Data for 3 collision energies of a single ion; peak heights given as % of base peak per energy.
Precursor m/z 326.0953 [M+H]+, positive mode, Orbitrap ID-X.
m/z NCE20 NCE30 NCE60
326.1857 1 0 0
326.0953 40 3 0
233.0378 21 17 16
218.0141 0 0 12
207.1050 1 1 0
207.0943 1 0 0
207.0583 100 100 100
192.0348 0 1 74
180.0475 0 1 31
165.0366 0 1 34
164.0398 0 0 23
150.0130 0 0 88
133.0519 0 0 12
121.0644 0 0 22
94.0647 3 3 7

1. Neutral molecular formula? C17H15N3O2S
2. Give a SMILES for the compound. COc1ccc(-c2csc(NC(=O)Nc3ccccc3)n2)cc1
3. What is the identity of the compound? 1-(4-(4-methoxyphenyl)thiazol-2-yl)-3-phenylurea
